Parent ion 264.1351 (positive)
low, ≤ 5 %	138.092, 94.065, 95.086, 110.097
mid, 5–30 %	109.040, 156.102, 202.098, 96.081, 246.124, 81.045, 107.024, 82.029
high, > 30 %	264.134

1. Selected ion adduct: [M+H]+
2. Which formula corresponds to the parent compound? C13H17N3O3
3. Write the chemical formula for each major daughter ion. 202.098 C11H12N3O+; 156.102 C8H14NO2+; 109.040 C5H5N2O+
4. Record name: 3-[1-(pyridazine-4-carbonyl)piperidin-3-yl]propanoic acid
5. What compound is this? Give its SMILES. O=C(O)CCC1CCCN(C(=O)c2ccnnc2)C1
6. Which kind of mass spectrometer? Bruker timsTOF Pro 2
7. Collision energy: stepped 20/40/60 eV
8. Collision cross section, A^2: 159.0
